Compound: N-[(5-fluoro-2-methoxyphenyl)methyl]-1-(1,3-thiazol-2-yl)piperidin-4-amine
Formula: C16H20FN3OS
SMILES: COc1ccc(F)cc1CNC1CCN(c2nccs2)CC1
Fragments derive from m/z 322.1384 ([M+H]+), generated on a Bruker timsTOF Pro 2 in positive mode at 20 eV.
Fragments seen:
mz <- c(109.0451, 113.0168, 127.0326, 139.0559, 155.0642, 167.0642, 305.1121, 322.1393)
intensity <- c(46, 37, 42, 999, 53, 184, 61, 863)
label <- c("C7H6F+", "C4H5N2S+", "C5H7N2S+", "C8H8FO+", "C7H11N2S+", "C8H11N2S+", "C16H18FN2OS+", "C16H21FN3OS+")
CCS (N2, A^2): 170.0
